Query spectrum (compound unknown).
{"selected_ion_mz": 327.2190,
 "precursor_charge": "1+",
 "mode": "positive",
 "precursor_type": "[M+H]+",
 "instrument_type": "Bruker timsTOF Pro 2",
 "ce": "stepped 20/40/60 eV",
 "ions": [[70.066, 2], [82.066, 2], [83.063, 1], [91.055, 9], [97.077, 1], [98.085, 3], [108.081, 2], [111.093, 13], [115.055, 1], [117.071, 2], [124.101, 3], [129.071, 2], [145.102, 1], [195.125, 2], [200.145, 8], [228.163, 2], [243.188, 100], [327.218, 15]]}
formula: C19H26N4O
name: rac-1-methyl-2-(3-methyl-1,2,4-oxadiazol-5-yl)-4-{2-[(1R,2S)-2-phenylcyclopropyl]ethyl}piperazine
smiles: Cc1noc(C2CN(CCC3CC3c3ccccc3)CCN2C)n1
